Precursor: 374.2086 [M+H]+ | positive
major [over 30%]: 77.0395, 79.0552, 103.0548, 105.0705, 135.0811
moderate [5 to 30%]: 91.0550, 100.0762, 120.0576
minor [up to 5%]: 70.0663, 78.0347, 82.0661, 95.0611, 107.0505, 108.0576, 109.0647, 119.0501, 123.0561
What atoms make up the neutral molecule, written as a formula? C20H27N3O4. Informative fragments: 91.0550 = benzyl/tropylium; 77.0395 = phenyl. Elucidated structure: COc1cccc(C(C)C(=O)NC2(c3nc(C(C)C)no3)CCOCC2)c1. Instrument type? Bruker timsTOF Pro 2. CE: 60 eV. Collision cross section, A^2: 188.7.
